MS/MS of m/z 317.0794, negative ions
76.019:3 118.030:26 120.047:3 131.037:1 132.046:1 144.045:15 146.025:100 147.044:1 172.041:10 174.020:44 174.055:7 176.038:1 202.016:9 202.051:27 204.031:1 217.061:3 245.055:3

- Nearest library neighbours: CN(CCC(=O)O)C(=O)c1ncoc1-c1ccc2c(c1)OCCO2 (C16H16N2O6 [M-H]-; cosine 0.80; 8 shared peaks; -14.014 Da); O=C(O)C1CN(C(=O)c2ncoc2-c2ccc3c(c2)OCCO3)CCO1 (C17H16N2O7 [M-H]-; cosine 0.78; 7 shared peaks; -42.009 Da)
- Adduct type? [M-H]-
- Which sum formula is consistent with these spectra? C15H14N2O6
- MS2 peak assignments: 245.055 C12H9N2O4-; 202.051 C11H8NO3-; 202.016 C10H4NO4-; 174.055 C10H8NO2-; 174.020 C9H4NO3-; 172.041 C10H6NO2-; 146.025 C8H4NO2-; 144.045 C9H6NO-
- Double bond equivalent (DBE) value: 10
- Structure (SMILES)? CC(NC(=O)c1ncoc1-c1ccc2c(c1)OCCO2)C(=O)O
- MS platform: Bruker timsTOF Pro 2
- Energy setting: 40 eV
- CCS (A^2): 174.9
